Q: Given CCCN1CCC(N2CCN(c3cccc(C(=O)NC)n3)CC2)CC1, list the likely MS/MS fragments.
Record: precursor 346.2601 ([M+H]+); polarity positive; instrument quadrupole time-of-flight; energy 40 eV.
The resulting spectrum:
intense, >30% | 126.128
moderate, 5-30% | 84.081; 98.097
Collision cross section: 178.7
